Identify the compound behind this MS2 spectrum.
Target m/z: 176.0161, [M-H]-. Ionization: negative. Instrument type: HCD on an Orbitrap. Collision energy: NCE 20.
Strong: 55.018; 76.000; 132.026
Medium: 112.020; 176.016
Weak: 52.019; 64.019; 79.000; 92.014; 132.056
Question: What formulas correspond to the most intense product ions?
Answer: 132.026 C5H4F2NO-; 112.020 C5H3FNO-
Question: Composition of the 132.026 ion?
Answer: C5H4F2NO-
Question: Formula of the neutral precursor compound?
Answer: C6H5F2NO3
Question: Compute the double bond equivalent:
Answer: 4
Question: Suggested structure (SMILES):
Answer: O=C(O)Cc1coc(C(F)F)n1
